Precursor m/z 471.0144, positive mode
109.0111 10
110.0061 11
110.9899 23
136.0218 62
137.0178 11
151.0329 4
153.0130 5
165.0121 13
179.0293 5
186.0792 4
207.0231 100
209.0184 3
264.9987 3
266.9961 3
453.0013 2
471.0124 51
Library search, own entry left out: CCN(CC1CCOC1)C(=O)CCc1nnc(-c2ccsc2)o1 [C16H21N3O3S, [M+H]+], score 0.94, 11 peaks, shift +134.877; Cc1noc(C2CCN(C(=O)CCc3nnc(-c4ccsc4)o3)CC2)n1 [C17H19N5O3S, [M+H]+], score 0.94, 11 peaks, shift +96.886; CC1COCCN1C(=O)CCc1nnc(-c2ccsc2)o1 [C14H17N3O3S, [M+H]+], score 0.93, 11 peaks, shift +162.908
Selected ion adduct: [M+H]+
Neutral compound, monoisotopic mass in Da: 470.0048
Which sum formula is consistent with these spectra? C20H15BrN4O3S
Proposed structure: O=C(CCc1nnc(-c2ccsc2)o1)Nc1ccc(Oc2cccc(Br)c2)nc1
Instrument: Bruker timsTOF Pro 2
Energy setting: stepped 20/40/60 eV
Collision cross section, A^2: 213.4
